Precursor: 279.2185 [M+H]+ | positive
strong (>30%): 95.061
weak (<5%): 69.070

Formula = C15H26N4O
Fragments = 95.061 C5H7N2+; 69.070 C5H9+
Smiles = Cn1cnc(CNC(=O)C(CN)C2CCCCCC2)c1
Name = 3-amino-2-cycloheptyl-N-[(1-methyl-1H-imidazol-4-yl)methyl]propanamide
Instrument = Bruker timsTOF Pro 2
Collision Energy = 40 eV
Ccs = 171.8
